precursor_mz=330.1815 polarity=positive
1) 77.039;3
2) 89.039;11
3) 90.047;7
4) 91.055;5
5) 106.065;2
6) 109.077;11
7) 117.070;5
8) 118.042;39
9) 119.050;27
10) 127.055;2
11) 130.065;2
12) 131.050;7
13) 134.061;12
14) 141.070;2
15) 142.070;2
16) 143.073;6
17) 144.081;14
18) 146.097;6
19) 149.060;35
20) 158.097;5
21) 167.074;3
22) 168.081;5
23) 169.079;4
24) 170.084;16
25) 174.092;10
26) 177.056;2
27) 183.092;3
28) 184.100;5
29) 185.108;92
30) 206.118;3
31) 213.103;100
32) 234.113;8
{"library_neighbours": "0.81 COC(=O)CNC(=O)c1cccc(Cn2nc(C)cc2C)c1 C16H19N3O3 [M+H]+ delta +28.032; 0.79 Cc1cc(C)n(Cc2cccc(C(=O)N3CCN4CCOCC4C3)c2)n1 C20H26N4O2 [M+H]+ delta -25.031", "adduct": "[M+H]+", "formula": "C18H23N3O3", "precursor_ion": "C18H24N3O3+", "fragments": "213.103 C13H13N2O+; 185.108 C12H13N2+; 119.050 C8H7O+", "rdbe": "9", "groups": "ester, amide, methoxy, benzene ring, pyrazole", "smiles": "c1(C)cc(C)n(Cc2cccc(C(=O)NC(C)(C)C(=O)OC)c2)n1", "instrument": "Bruker timsTOF Pro 2", "collision_energy": "40 eV", "ccs": "187.6"}
